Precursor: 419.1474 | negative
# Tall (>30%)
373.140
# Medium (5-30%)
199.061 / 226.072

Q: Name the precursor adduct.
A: [M+HCOO]-
Q: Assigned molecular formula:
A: C20H18N6O2
Q: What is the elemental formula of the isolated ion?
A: C21H19N6O4-
Q: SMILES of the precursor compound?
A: Cc1ccc(C)c(NC(=O)Cn2cnc(-c3noc(-c4ccncc4)n3)c2)c1
Q: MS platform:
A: Orbitrap ID-X
Q: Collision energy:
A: 20% (normalized)
